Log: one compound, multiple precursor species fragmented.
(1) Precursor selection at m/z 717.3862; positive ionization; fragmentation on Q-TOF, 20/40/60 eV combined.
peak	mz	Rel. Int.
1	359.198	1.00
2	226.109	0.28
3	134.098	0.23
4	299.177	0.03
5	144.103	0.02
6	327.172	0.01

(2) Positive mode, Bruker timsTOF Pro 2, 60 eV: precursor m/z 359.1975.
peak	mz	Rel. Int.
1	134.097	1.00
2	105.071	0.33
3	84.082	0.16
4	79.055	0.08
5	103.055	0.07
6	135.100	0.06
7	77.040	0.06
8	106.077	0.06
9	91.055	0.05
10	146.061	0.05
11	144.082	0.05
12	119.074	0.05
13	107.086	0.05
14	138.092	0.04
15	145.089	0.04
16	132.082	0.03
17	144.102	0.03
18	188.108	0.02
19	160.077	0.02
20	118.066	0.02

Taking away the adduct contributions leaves 358.1895 from 717.3862 as [2M+H]+; 358.1902 from 359.1975 as [M+H]+.
{"formula": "C20H26N2O4", "fragments": "from the [2M+H]+ precursor, 359.198 C20H27N2O4+; 226.109 C11H16NO4+; 134.098 C9H12N+", "smiles": "COC(=O)C1CCCCN1C(=O)C1CC(=O)N(c2cccc(C)c2C)C1"}
